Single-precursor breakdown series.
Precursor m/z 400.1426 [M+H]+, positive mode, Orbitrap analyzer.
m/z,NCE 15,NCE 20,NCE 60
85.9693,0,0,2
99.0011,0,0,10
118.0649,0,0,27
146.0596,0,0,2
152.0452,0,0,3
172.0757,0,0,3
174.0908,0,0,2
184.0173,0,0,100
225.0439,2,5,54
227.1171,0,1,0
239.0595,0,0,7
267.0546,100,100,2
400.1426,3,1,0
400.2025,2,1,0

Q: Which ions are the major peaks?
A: 267.0546 C10H11N4O3S+; 225.0439 C8H9N4O2S+; 118.0649 C8H8N+
Q: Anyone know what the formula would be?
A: C19H21N5O3S
Q: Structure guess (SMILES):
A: Cn1c(=O)c2nc(SCC(=O)N3CCCc4ccccc43)n(C)c2n(C)c1=O
